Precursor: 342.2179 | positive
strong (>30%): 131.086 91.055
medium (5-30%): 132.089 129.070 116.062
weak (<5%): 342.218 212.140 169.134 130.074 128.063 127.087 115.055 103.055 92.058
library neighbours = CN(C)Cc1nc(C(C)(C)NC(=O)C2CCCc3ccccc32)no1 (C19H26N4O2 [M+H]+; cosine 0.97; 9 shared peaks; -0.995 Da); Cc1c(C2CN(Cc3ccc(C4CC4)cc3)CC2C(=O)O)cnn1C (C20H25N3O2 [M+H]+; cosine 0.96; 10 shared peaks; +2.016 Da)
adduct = [M+H]+
neutral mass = 341.2103
candidate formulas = C11H29FN7O2P (+0.5 ppm), C20H27N3O2 (+0.9 ppm), C13H27N9S (-1.1 ppm), C15H28ClN7 (+3.4 ppm), C14H32ClN3O4 (+7.3 ppm); 28 CHNOPSFCl formulas within 10 ppm
formula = C20H27N3O2
groups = amide; urea; benzene ring
smiles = O=C(NC(c1ccccc1)C1CC1)N1CCCN(C(=O)C2CC2)CC1
instrument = Bruker timsTOF Pro 2
collision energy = 20/40/60 eV combined
ccs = 179.2
